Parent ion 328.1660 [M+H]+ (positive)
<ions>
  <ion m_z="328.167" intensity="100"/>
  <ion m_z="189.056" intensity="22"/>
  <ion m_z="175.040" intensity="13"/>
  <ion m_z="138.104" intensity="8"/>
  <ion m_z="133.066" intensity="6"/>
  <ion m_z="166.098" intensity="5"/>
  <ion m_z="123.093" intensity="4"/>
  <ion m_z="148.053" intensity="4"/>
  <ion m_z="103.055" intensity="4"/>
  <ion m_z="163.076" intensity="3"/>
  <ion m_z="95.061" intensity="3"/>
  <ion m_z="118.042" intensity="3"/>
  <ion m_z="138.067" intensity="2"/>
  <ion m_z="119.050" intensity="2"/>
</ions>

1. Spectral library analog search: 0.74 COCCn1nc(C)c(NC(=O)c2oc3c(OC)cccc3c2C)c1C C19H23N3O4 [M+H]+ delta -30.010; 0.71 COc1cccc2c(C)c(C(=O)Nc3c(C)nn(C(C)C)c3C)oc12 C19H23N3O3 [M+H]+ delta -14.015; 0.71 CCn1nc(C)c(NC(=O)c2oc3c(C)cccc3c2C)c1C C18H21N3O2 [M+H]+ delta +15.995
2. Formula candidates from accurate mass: C18H21N3O3 (+1.3 ppm), C13H24F3N3OS (-1.5 ppm), C17H26ClNO3 (-4.3 ppm), C11H26N3O6P (+8.6 ppm); 36 CHNOPSFCl formulas within 10 ppm
3. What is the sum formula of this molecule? C18H21N3O3
4. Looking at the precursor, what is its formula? C18H22N3O3+
5. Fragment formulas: 189.056 C11H9O3+; 175.040 C10H7O3+; 166.098 C8H12N3O+; 148.053 C7H6N3O+; 138.104 C7H12N3+; 133.066 C9H9O+; 123.093 C7H11N2+; 103.055 C8H7+
6. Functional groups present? amide; methoxy; benzene ring; furan; pyrazole
7. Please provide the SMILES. c1(NC(=O)c2oc3c(OC)cccc3c2C)c(C)nn(CC)c1C
8. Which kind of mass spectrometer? Bruker timsTOF Pro 2
9. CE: stepped 20/40/60 eV
10. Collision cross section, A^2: 187.8
